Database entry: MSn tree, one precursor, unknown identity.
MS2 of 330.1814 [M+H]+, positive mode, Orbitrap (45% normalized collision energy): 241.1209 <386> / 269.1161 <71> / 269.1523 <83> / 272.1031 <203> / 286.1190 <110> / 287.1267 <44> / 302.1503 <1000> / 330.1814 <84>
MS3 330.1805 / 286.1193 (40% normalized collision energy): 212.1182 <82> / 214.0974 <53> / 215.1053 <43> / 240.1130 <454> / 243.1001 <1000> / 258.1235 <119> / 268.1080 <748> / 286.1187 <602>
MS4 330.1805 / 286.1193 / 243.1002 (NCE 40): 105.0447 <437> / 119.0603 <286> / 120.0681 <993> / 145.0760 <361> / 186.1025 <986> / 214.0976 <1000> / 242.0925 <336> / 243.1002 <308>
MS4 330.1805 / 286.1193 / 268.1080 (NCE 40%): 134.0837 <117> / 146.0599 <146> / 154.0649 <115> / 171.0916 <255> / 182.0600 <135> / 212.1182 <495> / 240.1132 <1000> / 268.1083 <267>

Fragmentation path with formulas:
C18H24N3O3+, minus C3H8 gives C15H16N3O3+, minus C2H3O gives C13H13N3O2+
C18H24N3O3+, minus C3H8 gives C15H16N3O3+, minus H2O gives C15H14N3O2+
Formula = C18H23N3O3
Smiles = COc1cc(Nc2cc(C3CCC3)nc(C)n2)cc(OC)c1OC
